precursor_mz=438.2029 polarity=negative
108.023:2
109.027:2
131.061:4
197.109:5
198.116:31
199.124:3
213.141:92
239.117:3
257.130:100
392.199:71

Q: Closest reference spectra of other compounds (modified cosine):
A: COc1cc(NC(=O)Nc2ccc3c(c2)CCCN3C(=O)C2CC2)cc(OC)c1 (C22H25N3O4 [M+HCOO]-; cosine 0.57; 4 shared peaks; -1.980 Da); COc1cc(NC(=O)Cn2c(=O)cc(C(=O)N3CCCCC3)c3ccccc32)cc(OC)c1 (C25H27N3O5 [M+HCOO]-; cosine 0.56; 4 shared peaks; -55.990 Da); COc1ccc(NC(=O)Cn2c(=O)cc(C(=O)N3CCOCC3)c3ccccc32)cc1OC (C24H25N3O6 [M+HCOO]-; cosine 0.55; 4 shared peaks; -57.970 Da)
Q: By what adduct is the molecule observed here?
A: [M+HCOO]-
Q: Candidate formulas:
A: C23H27N3O3 (-1.4 ppm), C20H28FN3O4 (-4.3 ppm), C12H30ClF2N7O3 (-5.0 ppm); 62 CHNOPSFCl formulas within 10 ppm
Q: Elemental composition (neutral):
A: C23H27N3O3
Q: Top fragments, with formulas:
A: 392.199 C23H26N3O3-; 257.130 C15H17N2O2-; 213.141 C14H17N2-
Q: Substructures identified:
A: amide, benzene ring, morpholine, furan, imidazole
Q: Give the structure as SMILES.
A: O=C(Cn1c(C2CCCCC2)nc2ccccc21)N1CCOCC1c1ccco1
Q: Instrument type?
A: Bruker timsTOF Pro 2
Q: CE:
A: stepped 20/40/60 eV
Q: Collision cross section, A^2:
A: 206.3
